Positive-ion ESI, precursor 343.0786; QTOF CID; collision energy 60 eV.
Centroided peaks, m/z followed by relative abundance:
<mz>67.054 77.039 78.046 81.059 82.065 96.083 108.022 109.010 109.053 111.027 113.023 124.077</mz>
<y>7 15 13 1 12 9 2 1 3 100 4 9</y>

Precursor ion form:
[M+H]+
Write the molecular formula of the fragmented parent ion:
C14H19N2O4S2+
Annotate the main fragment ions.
111.027 C6H7S+; 82.065 C5H8N+; 67.054 C5H7+
Deduce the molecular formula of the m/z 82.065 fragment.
C5H8N+
The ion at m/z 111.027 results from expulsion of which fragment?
C8H12N2O4S
Which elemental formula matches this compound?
C14H18N2O4S2
Structure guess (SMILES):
Cc1ccc(CNC(=O)c2cc(S(=O)(=O)N(C)C)oc2C)s1
